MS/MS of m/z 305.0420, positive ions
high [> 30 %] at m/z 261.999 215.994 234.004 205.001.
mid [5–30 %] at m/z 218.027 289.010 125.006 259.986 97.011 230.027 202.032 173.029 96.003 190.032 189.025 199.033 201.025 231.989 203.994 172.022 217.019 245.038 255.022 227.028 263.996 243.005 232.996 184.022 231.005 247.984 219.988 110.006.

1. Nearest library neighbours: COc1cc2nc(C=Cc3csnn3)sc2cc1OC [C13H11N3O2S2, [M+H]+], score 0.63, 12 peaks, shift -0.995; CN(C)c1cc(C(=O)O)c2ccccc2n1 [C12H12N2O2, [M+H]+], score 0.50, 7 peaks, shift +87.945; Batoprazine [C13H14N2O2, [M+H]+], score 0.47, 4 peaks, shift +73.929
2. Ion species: [M+H]+
3. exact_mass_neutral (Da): 304.0340
4. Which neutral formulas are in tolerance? C14H12N2O2S2 (+2.3 ppm), C9H13ClN6S2 (+5.1 ppm), C14H6F6O (+8.0 ppm), C8H8F4N2O6 (+9.5 ppm); 75 CHNOPSFCl formulas within 10 ppm
5. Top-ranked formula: C14H12N2O2S2
6. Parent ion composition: C14H13N2O2S2+
7. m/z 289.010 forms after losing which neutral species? CH4
8. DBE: 10
9. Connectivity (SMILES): n1c(C=Cc2cncs2)sc2cc(OC)c(OC)cc12
10. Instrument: Bruker timsTOF Pro 2
11. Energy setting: 60 eV
12. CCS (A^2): 170.8
